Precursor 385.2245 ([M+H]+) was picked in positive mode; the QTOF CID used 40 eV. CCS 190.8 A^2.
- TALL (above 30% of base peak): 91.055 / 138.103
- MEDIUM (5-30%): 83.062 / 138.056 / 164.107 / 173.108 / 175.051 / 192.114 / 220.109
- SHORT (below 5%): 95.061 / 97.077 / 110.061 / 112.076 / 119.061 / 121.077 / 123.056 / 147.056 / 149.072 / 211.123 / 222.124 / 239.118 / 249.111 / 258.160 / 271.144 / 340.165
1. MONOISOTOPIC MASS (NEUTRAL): 384.2161
2. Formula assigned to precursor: C21H29N4O3+
3. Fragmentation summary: 220.109 C11H14N3O2+, 192.114 C10H14N3O+, 175.051 C9H7N2O2+, 164.107 C10H14NO+, 138.103 C7H12N3+, 138.056 C7H8NO2+, 91.055 C7H7+, 83.062 C4H7N2+
4. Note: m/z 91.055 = C7H7+
5. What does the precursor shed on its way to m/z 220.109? C10H15NO
6. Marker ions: 91.055 = benzyl/tropylium
7. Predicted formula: C21H28N4O3
8. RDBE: 10
9. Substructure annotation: amide; lactam; methoxy; benzene ring; imidazole
10. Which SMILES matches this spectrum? CCN1C(=O)CC(C(=O)N(CCOC)Cc2ccccc2)C1c1nccn1C
